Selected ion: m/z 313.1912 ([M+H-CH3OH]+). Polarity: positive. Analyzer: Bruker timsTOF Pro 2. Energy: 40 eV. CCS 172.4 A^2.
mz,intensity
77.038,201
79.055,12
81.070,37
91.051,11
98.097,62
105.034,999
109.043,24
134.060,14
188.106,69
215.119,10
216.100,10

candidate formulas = C20H28N2O3 (+0.4 ppm), C20H28F4 (-7.5 ppm), C16H32N4S2 (+9.6 ppm); 26 CHNOPSFCl formulas within 10 ppm
formula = C20H28N2O3
fragments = 188.106 C12H14NO+, 105.034 C7H5O+, 77.038 C6H5+
diagnostic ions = 105.034 = benzoyl; 77.038 = phenyl
rdbe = 8
smiles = COC1(C(C)NC(=O)C2CCN(C(=O)c3ccccc3)CC2)CCC1
